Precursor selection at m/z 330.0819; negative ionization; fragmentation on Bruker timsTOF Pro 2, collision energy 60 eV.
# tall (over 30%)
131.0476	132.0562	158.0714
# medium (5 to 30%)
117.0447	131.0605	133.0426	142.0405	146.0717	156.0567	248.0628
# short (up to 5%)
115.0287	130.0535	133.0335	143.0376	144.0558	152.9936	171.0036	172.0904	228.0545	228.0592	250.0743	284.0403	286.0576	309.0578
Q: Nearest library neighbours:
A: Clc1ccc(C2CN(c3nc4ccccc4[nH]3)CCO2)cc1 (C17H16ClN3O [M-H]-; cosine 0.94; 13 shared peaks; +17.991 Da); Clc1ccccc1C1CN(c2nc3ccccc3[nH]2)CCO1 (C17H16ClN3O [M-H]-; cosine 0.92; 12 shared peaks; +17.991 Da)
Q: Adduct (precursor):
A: [M-H]-
Q: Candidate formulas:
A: C17H15ClFN3O (+1.2 ppm), C16H20Cl2FNO (-4.3 ppm), C12H18ClN5O2S (+6.7 ppm), C11H20Cl2FN3O3 (+7.9 ppm); 63 CHNOPSFCl formulas within 10 ppm
Q: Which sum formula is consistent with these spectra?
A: C17H15ClFN3O
Q: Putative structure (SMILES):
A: Fc1ccc(C2CN(c3nc4ccccc4[nH]3)CCO2)cc1Cl
Q: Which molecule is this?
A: 2-[2-(3-chloro-4-fluorophenyl)morpholin-4-yl]-1H-1,3-benzodiazole
